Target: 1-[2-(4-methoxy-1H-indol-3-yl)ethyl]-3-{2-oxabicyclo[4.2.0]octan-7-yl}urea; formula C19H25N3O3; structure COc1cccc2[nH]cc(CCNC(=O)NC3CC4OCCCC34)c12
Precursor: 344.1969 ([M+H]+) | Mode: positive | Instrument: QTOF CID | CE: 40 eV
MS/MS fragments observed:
111.0813=0.08 C7H11O+ | 117.0709=0.03 | 128.1083=0.07 C7H14NO+ | 143.0738=0.02 C10H9N+ | 144.0818=0.04 C10H10N+ | 159.0688=0.16 C10H9NO+ | 162.0927=0.03 C10H12NO+ | 174.0923=1.00 C11H12NO+
CCS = 173.9
